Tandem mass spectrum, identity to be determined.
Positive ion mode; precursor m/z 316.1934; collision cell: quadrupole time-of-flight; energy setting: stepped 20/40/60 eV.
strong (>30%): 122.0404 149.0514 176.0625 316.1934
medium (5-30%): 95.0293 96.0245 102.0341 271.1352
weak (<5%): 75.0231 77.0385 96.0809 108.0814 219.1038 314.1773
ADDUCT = [M+H]+
FRAGMENTS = 271.1352 C15H16FN4+, 176.0625 C9H7FN3+, 122.0404 C7H5FN+, 102.0341 C7H4N+, 95.0293 C6H4F+
DIAGNOSTIC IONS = 77.0385 = phenyl
FORMULA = C17H22FN5
GROUPS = secondary amine, tertiary amine, benzene ring, pyrrolidine, aryl fluoride
NAME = 1-(4-{[(3aR,6aS)-3a,6a-dimethyl-octahydropyrrolo[3,4-c]pyrrol-2-yl]methyl}-2-fluorophenyl)-1H-1,2,4-triazole
SMILES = CC12CNCC1(C)CN(Cc1ccc(-n3cncn3)c(F)c1)C2
